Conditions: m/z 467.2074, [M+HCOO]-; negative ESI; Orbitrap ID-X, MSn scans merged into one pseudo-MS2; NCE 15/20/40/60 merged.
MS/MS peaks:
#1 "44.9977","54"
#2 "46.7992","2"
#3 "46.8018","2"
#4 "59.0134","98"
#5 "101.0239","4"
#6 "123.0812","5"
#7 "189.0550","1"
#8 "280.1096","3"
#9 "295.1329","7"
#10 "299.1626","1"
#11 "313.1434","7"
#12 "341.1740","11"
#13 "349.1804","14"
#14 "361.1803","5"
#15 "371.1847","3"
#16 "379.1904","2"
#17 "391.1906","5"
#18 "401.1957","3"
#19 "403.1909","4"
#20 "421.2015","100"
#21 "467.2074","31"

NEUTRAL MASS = 422.2105
FORMULA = C23H31FO6
FRAGMENTS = 421.2015 C23H30FO6-; 349.1804 C23H25O3-; 341.1740 C21H25O4-; 59.0134 C2H3O2-; 44.9977 CHO2-
NEUTRAL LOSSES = CH2O2 (formic acid from the adduct) to 421.2015
GROUPS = ester, ketone, alcohol, steroid-type tetracycle
SMILES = CC(=O)OCC(=O)C1(O)CCC2C3CCC4=CC(=O)CCC4(C)C3(F)C(O)CC21C
NAME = Fludrocortisone acetate
